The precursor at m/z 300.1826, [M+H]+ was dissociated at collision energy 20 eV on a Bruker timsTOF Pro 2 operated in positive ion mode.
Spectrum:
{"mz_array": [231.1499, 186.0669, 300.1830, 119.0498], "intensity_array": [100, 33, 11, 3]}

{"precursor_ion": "C16H22N5O+", "formula": "C16H21N5O", "rdbe": "9", "groups": "amide, secondary amine, benzene ring, piperazine", "smiles": "CC1CN(C(=O)c2ccccc2Cn2cncn2)CC(C)N1", "name": "3,5-dimethyl-1-{2-[(1H-1,2,4-triazol-1-yl)methyl]benzoyl}piperazine"}
